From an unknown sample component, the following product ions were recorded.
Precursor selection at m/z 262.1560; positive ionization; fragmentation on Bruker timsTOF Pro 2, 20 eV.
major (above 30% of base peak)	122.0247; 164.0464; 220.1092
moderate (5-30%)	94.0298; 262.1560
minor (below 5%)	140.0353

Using [M+H]+, the arithmetic 262.1560 - 1.0073 gives 261.1487 Da for M.
Elemental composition C14H19N3O2 (+3.8 ppm, RDBE 7), picked from 9 formulas within 10 ppm.
Formulas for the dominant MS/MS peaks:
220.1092 C11H14N3O2+, loss of propene (C3H6)
164.0464 C7H6N3O2+, loss of C7H14
94.0298 C5H4NO+, loss of C9H16N2O
Parts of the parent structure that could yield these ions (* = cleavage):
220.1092 *Oc1cccnc1-c1nc(C(C)(C)C)no1
164.0464 *Oc1cccnc1-c1nc(*)no1
94.0298 *Oc1cccnc1*
The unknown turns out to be 2-(3-tert-butyl-1,2,4-oxadiazol-5-yl)-3-(propan-2-yloxy)pyridine; its formula is C14H19N3O2 and its SMILES is CC(C)Oc1cccnc1-c1nc(C(C)(C)C)no1.
